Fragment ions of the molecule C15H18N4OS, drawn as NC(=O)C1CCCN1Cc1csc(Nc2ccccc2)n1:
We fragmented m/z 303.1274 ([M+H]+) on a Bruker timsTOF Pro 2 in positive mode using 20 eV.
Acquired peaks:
115.0870 24 C5H11N2O+
167.1183 4
179.1177 5
189.0484 100 C10H9N2S+
191.0493 8
258.1064 69 C14H16N3S+
260.1045 5
286.1011 3 C15H16N3OS+
303.1281 42 C15H19N4OS+
